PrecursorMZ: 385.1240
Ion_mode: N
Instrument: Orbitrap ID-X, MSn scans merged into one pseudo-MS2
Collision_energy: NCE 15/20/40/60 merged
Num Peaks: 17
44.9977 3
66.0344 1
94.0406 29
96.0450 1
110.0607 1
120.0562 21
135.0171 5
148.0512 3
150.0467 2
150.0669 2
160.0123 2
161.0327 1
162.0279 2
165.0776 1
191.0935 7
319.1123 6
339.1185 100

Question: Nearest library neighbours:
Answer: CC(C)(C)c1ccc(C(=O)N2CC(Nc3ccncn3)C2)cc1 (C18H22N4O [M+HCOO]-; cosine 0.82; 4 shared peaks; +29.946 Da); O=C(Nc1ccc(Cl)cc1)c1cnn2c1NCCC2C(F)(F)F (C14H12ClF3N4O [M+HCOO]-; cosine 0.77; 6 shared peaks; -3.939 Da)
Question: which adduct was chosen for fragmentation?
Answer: [M+HCOO]-
Question: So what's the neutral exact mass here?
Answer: 340.1259
Question: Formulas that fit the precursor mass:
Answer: C14H15F3N6O (-0.4 ppm), C24H17FO (-1.6 ppm), C11H16N8O5 (+4.2 ppm); 33 CHNOPSFCl formulas within 5 ppm
Question: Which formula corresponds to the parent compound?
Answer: C14H15F3N6O
Question: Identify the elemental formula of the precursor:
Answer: C15H16F3N6O3-
Question: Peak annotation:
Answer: 339.1185 C14H14F3N6O-, 319.1123 C14H13F2N6O-, 191.0935 C9H11N4O-, 120.0562 C6H6N3-, 94.0406 C4H4N3-
Question: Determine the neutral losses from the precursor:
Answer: CH2O2 (formic acid from the adduct) to 339.1185
Question: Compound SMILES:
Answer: C1Cn2c(cnc2C(F)(F)F)CN1C(=O)C1CCc2n[nH]nc2C1
